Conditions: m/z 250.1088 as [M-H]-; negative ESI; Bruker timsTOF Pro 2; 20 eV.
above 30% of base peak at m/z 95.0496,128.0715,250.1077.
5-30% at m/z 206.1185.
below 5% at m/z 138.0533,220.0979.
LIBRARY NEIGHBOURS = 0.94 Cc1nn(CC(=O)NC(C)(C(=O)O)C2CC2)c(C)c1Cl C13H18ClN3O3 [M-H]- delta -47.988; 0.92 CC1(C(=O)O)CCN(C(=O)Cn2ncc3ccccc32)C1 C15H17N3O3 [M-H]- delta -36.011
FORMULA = C13H17NO4
PRECURSOR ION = C13H16NO4-
NEUTRAL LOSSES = CO2 (carbon dioxide) to 206.1185
SMILES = CC1(C(=O)O)CCN(C(=O)CCc2ccco2)C1
